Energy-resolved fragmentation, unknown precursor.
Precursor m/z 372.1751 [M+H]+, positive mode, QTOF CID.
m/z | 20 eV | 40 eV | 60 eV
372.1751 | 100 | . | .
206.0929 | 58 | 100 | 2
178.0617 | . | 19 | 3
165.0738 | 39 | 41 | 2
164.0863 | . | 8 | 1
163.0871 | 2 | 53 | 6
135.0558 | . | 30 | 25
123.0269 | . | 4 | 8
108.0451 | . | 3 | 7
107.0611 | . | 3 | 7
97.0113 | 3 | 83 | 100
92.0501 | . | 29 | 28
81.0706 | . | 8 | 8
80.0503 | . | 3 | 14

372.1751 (C20H26N3O2S+) rules the low-energy spectrum, and 97.0113 (C5H5S+) rules the high-energy one.
1. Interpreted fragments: 206.0929 C10H12N3O2+, 178.0617 C8H8N3O2+, 165.0738 C10H13S+, 163.0871 C9H11N2O+, 135.0558 C7H7N2O+, 97.0113 C5H5S+
2. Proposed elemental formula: C20H25N3O2S
3. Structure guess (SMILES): CCn1cnc2c(c1=O)CCN(C(=O)C1(c3cccs3)CCCCC1)C2
